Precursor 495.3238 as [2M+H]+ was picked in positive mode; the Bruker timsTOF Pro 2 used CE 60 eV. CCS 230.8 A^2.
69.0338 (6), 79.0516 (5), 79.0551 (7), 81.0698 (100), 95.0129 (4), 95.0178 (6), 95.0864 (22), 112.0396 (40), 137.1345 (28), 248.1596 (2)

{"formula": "C15H21NO2", "fragments": "112.0396 C5H6NO2+; 95.0864 C7H11+; 81.0698 C6H9+; 79.0551 C6H7+; 69.0338 C4H5O+", "smiles": "CC1(C)C2CCC1(C)C(NC(=O)c1ccoc1)C2"}
